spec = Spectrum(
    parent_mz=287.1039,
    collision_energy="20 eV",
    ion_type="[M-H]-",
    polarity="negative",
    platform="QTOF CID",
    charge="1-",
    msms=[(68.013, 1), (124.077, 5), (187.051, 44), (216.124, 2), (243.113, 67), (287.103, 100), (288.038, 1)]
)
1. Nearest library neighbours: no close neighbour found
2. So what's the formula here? C15H16N2O4
3. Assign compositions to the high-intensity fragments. 243.113 C14H15N2O2-; 187.051 C10H7N2O2-; 124.077 C7H10NO-
4. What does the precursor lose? CO2 (carbon dioxide) to 243.113
5. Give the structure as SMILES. c1(C(C)(C)C)nc(C(=O)Nc2cccc(C(=O)O)c2)co1
6. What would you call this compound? 3-(2-tert-butyl-1,3-oxazole-4-amido)benzoic acid
